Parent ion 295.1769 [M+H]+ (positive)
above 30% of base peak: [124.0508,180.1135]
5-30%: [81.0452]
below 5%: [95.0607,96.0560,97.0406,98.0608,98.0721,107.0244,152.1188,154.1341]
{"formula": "C14H22N4O3", "fragments": "180.1135 C9H14N3O+; 124.0508 C5H6N3O+; 81.0452 C4H5N2+", "rdbe": "6", "groups": "carboxylic acid, urea, pyrazole", "smiles": "CCCCn1ncc(NC(=O)NC2CC(C(=O)O)C2)c1C", "instrument": "Bruker timsTOF Pro 2", "collision_energy": "40 eV", "ccs": "180.6"}
